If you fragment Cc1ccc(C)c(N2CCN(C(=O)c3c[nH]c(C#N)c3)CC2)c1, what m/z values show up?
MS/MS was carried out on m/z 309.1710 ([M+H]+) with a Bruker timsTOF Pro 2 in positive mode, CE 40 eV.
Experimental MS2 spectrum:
191.1548/19 [C12H19N2+]
189.1391/3 [C12H17N2+]
188.0825/6 [C10H10N3O+]
148.1125/32 [C10H14N+]
146.0971/3 [C10H12N+]
133.0891/10 [C9H11N+]
119.0245/100 [C6H3N2O+]
91.0299/7 [C5H3N2+]
Collision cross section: 184.2
